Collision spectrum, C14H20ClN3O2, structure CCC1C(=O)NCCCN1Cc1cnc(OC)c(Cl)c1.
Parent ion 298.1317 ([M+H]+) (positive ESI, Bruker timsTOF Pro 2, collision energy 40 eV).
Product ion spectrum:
strong (>30%): 87.000 156.022 [C7H7ClNO+]
medium (5-30%): 114.994 128.023
weak (<5%): 92.050 [C6H6N+] 95.025 98.999 126.011 [C6H5ClN+] 128.043
